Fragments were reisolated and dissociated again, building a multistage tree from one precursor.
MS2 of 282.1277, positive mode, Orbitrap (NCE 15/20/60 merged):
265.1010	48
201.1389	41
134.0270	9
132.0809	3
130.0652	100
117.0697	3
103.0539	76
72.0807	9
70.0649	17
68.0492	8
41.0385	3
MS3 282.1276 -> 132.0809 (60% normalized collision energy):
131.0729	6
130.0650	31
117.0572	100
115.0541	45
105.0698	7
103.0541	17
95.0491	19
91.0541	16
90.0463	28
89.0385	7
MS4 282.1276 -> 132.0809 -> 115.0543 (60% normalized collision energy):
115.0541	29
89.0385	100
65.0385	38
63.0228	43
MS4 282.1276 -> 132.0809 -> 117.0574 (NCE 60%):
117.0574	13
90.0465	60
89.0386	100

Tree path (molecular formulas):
C13H20N3O2S+ -(C4H10N2O2S)-> C9H10N+ -(H3N)-> C9H7+
C13H20N3O2S+ -(C4H10N2O2S)-> C9H10N+ -(CH3)-> C8H7N+
ADDUCT	[M+H]+
FORMULA	C13H19N3O2S
SMILES	NC1c2ccccc2CC1NS(=O)(=O)N1CCCC1
